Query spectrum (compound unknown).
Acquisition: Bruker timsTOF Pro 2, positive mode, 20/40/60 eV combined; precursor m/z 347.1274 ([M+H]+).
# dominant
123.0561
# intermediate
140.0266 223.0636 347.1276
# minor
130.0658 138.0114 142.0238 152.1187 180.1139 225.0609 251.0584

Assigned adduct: [M+H]+. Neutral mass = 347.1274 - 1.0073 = 346.1201 Da.
formula_candidates=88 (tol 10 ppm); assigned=C17H19ClN4O2; error=+1.4 ppm; rdbe=10
Annotated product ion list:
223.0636 C11H12ClN2O+, loss of C6H8N2O
180.1139 C9H14N3O+, loss of C8H6ClNO
140.0266 C7H7ClN+, loss of C10H13N3O2
123.0561 C6H7N2O+, loss of C11H13ClN2O
Interpreted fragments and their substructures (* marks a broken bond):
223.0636 *N(C)C1CCN(c2ccccc2Cl)C1=O
180.1139 *CC(*)N(C)C(=O)c1cc(C)nn1C
140.0266 *CN(*)c1ccccc1Cl
123.0561 *C(=O)c1cc(C)nn1C
Output: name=N-[1-(2-chlorophenyl)-2-oxopyrrolidin-3-yl]-N,1,3-trimethyl-1H-pyrazole-5-carboxamide; formula=C17H19ClN4O2; smiles=Cc1cc(C(=O)N(C)C2CCN(c3ccccc3Cl)C2=O)n(C)n1
